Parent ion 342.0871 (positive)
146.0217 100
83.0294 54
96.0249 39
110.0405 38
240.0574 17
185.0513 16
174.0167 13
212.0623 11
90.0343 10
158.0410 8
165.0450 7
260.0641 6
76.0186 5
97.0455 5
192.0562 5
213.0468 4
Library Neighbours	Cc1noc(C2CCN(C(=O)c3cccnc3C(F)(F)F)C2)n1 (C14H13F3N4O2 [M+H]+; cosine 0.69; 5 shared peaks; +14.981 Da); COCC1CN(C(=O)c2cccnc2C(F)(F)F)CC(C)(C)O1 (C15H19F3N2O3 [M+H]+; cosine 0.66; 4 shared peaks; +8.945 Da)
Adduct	[M+H]+
Candidate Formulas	C15H11F4N3O2 (+3.2 ppm), C13H8FN9O2 (+3.9 ppm), C10H17F5NO4P (-5.0 ppm), C12H15F4N3O2S (-6.7 ppm), C14H13F2N3O5 (-7.3 ppm); 92 CHNOPSFCl formulas within 10 ppm
Formula	C15H11F4N3O2
Precursor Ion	C15H12F4N3O2+
Smiles	CC(=O)Nc1ccc(F)c(NC(=O)c2cccnc2C(F)(F)F)c1
Instrument	Bruker timsTOF Pro 2
Collision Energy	60 eV
Ccs	176.1
